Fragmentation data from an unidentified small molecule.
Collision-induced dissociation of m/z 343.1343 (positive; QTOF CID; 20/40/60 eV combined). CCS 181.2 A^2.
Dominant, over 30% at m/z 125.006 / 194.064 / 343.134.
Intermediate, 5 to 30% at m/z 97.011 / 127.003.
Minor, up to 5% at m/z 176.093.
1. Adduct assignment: [M+H]+
2. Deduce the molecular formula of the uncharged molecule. C16H18N6OS
3. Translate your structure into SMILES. c1ncc(N2CCN(C(=O)c3ccc(C)s3)CC2)n2nc(C)nc12
4. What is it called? 1-{2-methyl-[1,2,4]triazolo[1,5-a]pyrazin-5-yl}-4-(5-methylthiophene-2-carbonyl)piperazine
